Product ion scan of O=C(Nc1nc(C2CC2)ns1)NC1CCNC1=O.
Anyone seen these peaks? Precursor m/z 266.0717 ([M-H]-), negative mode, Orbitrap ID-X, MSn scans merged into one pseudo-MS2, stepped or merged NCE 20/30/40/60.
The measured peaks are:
high (above 30% of base peak): m/z 41.0144 [CHN2-]; 140.0286 [C5H6N3S-]
mid (5-30%): m/z 41.9984 [CNO-]
low (below 5%): m/z 44.0140 [CH2NO-]; 125.0354 [C5H5N2O2-]; 82.0298 [C4H4NO-]; 266.0697
